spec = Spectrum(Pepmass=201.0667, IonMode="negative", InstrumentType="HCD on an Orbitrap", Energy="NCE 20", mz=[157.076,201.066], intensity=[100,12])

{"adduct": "[M-H]-", "formula": "C11H10N2O2", "fragments": "157.076 C10H9N2-", "neutral_losses": "CO2 (carbon dioxide) to 157.076", "smiles": "Cc1nnc2ccc(C(=O)O)cc2c1C"}
